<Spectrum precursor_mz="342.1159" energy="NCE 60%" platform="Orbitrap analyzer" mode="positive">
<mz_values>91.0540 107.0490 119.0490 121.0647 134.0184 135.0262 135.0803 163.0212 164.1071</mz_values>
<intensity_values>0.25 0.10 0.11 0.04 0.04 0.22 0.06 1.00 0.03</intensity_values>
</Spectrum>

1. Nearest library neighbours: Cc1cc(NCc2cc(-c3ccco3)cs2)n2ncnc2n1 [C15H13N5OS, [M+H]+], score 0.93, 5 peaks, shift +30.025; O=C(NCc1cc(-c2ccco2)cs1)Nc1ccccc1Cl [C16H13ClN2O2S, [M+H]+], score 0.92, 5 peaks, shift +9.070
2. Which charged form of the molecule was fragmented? [M+H]+
3. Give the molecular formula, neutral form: C19H19NO3S
4. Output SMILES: CCOc1ccc(CC(=O)NCc2cc(-c3ccco3)cs2)cc1
